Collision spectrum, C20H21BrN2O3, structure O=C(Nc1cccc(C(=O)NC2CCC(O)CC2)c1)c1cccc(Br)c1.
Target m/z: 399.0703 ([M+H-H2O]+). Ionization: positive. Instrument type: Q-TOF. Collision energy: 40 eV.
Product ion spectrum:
91.0549 14
93.0578 11
94.0657 100
107.0611 14
119.0863 93
130.0659 7
135.0560 8
172.9240 10
237.9868 7
399.0700 6
Collision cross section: 188.7
